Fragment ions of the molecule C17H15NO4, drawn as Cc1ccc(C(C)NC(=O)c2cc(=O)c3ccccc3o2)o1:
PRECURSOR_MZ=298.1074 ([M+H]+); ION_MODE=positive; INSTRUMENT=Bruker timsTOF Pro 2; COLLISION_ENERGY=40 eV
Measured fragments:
w, up to 5%: 68.013, 103.054, 121.029, 173.023 | m, 5 to 30%: 77.039, 91.054, 95.049, 109.065, 162.056 | s, over 30%: 147.045, 190.051
CCS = 173.9
